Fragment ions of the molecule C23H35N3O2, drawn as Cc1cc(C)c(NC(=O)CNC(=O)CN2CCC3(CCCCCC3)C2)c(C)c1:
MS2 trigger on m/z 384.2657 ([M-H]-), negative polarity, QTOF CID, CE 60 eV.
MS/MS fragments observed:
97.017 5
134.097 100
144.082 16
157.088 10
173.109 78
191.119 57
CCS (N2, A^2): 197.9
